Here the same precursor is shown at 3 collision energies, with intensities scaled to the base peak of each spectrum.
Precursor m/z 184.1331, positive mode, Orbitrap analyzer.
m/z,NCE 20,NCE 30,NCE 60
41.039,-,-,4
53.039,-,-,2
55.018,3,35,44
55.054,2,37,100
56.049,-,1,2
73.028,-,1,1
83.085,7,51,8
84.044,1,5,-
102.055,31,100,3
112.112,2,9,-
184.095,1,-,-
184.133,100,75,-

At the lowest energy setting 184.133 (C10H18NO2+) is the base peak; at the highest, 55.054 (C4H7+) is.
Adduct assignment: [M+H]+
What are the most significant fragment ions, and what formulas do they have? 102.055 C4H8NO2+; 83.085 C6H11+; 55.054 C4H7+; 55.018 C3H3O+
Predicted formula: C10H17NO2
Candidate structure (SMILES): O=C(O)C1CN(C2CCCCC2)C1
